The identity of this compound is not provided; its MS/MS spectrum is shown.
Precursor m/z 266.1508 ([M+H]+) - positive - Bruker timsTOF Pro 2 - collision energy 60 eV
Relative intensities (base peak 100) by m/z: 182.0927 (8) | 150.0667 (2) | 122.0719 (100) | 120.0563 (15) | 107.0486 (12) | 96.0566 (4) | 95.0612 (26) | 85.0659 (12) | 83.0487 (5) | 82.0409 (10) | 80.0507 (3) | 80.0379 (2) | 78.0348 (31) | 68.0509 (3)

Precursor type [M+H]+; M(neutral) = 266.1508 - 1.0073 = 265.1435 Da.
There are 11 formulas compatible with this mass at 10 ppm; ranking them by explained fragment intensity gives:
C13H19N3O3 +3.3 ppm, 100%
C11H16FN7 -6.0 ppm, 92%
C10H20FN3O4 -1.0 ppm, 90%
C11H24NO4P -2.9 ppm, 80%
C12H24ClNO3 -3.6 ppm, 59%
m/z 85.0659 unexplained by C11H16FN7; explained by C13H19N3O3 as C5H9O+.
Scoring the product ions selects C13H19N3O3 (mass error +3.3 ppm, RDBE 6).
Identify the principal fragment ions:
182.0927 C8H12N3O2+, loss of C5H8O
122.0719 C6H8N3+, loss of C7H12O3
120.0563 C6H6N3+, loss of C7H14O3
96.0566 C4H6N3+, loss of C9H14O3
85.0659 C5H9O+, loss of C8H11N3O2
83.0487 C5H7O+, loss of C8H13N3O2
82.0409 C3H4N3+, loss of C10H16O3
Suggested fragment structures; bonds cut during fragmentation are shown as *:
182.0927 *c1nnc2n1CCC(C(=O)OC)C2
122.0719 *c1nnc2n1CCC(*)C2
120.0563 *c1nnc2n1CCC(*)C2
85.0659 *C1(C)CCCO1
With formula C13H19N3O3, the structure that explains the spectrum is COC(=O)C1CCn2c(nnc2C2(C)CCCO2)C1.
